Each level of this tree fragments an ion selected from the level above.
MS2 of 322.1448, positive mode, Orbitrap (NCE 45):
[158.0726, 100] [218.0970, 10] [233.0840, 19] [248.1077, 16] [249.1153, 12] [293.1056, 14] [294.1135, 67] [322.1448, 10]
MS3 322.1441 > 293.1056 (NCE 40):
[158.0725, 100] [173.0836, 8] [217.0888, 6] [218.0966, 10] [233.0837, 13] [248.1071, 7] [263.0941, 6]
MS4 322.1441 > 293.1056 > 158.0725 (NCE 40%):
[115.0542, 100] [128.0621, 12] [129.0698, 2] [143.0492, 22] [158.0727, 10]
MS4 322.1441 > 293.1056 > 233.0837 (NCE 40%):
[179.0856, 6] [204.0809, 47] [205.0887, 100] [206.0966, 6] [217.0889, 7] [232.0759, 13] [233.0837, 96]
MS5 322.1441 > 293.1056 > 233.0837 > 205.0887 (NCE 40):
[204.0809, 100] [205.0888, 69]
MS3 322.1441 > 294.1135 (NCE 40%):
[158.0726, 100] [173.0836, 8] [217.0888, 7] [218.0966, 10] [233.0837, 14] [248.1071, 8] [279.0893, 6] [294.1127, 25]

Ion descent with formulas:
C20H20NO3+ -(C2H5)-> C18H15NO3+ -(C7H5NO2)-> C11H10O+
C20H20NO3+ -(C2H5)-> C18H15NO3+ -(C2H4O2)-> C16H11NO+ -(CO)-> C15H11N+
C20H20NO3+ -(C2H4)-> C18H16NO3+
{"adduct": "[M+H]+", "formula": "C20H19NO3", "smiles": "CCOC(=O)c1cccc(Nc2cc(OC)cc3ccccc23)c1", "name": "CDC25B-IN-1"}
